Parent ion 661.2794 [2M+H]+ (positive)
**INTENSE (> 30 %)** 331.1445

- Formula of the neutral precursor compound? C21H18N2O2
- Instrument: Bruker timsTOF Pro 2
- Collision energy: 20 eV
- CCS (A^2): 243.5
